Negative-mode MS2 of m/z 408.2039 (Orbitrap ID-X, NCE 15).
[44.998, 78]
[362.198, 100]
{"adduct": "[M+HCOO]-", "neutral_mass": "363.2059", "candidate_formulas": "C21H25N5O (-0.6 ppm), C10H27F2N7O5 (+4.2 ppm), C10H28ClF2N9O (-4.5 ppm); 15 CHNOPSFCl formulas within 5 ppm", "formula": "C21H25N5O", "smiles": "Cn1cc(C(=O)Nc2cnn(Cc3ccccc3)c2)c(C2CCCCC2)n1"}
